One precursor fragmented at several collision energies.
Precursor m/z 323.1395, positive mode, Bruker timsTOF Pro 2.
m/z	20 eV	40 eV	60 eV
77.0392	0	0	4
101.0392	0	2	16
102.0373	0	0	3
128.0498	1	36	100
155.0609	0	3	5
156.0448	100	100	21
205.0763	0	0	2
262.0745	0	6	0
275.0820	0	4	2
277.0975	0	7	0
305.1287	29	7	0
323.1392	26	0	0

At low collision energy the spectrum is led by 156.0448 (C10H6NO+); at high energy, 128.0498 (C9H6N+) takes over.
ADDUCT	[M+H]+
FORMULA	C19H18N2O3
SMILES	CCOc1ccc(NC(=O)c2cccc3cccnc23)cc1OC
